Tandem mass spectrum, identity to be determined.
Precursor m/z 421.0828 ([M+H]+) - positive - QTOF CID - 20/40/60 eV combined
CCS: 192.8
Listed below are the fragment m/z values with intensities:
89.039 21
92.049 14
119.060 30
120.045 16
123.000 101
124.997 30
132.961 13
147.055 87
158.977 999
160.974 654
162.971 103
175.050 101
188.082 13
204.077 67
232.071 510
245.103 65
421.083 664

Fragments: 245.103 C12H13N4O2+, 232.071 C11H10N3O3+, 204.077 C10H10N3O2+, 175.050 C9H7N2O2+, 158.977 C7H5Cl2+, 123.000 C7H4Cl+
Formula: C19H18Cl2N4O3
Name: N-[(2,3-dichlorophenyl)methyl]-N,1,3,5-tetramethyl-2,4-dioxo-1H,2H,3H,4H-pyrido[2,3-d]pyrimidine-6-carboxamide
Smiles: Cc1c(C(=O)N(C)Cc2cccc(Cl)c2Cl)cnc2c1c(=O)n(C)c(=O)n2C
